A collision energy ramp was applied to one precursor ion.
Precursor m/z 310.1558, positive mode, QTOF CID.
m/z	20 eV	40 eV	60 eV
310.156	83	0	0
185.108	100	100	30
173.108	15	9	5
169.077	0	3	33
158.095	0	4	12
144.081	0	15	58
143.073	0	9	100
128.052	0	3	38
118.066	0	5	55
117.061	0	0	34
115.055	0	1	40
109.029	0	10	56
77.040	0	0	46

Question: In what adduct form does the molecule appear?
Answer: [M+H]+
Question: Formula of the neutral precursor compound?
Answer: C18H19N3O2
Question: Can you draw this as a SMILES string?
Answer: Cc1ccc(C(=O)NCc2c(C)nn(-c3ccccc3)c2C)o1
Question: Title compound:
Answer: N-[(3,5-dimethyl-1-phenyl-1H-pyrazol-4-yl)methyl]-5-methylfuran-2-carboxamide
